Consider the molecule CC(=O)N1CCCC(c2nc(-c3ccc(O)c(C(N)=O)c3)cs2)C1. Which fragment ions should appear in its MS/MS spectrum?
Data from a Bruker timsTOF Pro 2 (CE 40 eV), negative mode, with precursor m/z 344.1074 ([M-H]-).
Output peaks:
149.0067; 100.0
174.0021; 98.5
301.1013; 62.6
344.1071; 48.9
326.0959; 47.8
147.9990; 18.8
192.0127; 11.0
172.9941; 6.5
CCS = 190.7
